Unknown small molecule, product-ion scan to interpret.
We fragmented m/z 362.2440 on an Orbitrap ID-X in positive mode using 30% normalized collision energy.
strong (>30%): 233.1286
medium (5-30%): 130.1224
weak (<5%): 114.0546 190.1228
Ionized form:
[M+H]+
What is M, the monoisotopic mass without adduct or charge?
361.2365
Determine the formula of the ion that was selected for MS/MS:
C20H32N3O3+
Note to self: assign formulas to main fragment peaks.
233.1286 C13H17N2O2+; 190.1228 C12H16NO+; 130.1224 C7H16NO+
Which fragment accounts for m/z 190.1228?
C12H16NO+
Neutral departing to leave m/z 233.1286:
C7H15NO
Based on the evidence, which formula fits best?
C20H31N3O3
Anyone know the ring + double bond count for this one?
7
Can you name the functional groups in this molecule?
alcohol; methoxy; aniline nitrogen; urea; benzene ring; piperidine; pyrrolidine
Identify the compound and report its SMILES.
COc1ccccc1N1CCC(NC(=O)N2CCCC2CC(C)O)CC1
